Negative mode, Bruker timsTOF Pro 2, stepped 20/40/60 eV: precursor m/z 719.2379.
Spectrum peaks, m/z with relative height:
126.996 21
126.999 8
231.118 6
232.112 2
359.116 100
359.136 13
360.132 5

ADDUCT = [2M-H]-
FORMULA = C19H21ClN2O3
SMILES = c1ccc(C(=O)N2CCN(CCOc3ccc(Cl)cc3)CC2)c(O)c1
NAME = 2-{4-[2-(4-chlorophenoxy)ethyl]piperazine-1-carbonyl}phenol
